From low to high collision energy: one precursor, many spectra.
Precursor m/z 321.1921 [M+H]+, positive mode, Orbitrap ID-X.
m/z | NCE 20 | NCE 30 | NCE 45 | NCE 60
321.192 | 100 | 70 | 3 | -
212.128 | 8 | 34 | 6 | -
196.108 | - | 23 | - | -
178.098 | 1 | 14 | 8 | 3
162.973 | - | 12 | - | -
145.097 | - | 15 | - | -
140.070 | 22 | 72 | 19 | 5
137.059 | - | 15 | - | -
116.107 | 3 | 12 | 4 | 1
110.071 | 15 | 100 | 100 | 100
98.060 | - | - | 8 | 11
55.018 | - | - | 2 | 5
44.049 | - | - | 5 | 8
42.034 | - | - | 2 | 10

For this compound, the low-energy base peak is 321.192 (C16H25N4O3+) and the high-energy base peak is 110.071 (C5H8N3+).
fragments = 212.128 C11H18NO3+, 178.098 C9H12N3O+, 140.070 C7H10NO2+, 137.059 C8H9O2+, 116.107 C6H14NO+, 110.071 C5H8N3+, 98.060 C5H8NO+, 42.034 C2H4N+
formula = C16H24N4O3
smiles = Cn1cc(N2CC(C(=O)N3CCOCC3(C)C)CCC2=O)cn1
